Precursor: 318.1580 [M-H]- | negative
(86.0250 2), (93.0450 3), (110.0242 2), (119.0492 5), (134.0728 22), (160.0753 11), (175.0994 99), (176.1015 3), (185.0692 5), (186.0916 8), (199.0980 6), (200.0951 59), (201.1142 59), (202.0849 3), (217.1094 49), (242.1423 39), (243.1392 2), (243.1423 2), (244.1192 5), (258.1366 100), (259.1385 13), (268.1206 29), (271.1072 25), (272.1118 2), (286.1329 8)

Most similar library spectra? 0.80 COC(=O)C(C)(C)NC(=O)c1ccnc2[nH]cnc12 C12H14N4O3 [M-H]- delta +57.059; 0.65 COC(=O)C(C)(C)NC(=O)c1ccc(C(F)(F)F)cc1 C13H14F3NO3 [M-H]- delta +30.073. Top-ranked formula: C15H21N5O3. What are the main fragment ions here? 286.1329 C14H16N5O2-; 268.1206 C14H14N5O-; 258.1366 C13H16N5O-; 244.1192 C12H14N5O-; 242.1423 C13H16N5-; 200.0951 C10H10N5-; 175.0994 C9H11N4-; 134.0728 C7H8N3-. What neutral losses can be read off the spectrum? CH4O (methanol) to 286.1329. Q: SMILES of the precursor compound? COC(=O)C(C)(C)NC(=O)c1cc(-c2c(C)nn(C)c2C)n[nH]1. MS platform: Bruker timsTOF Pro 2. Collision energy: 40 eV. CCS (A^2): 188.1.
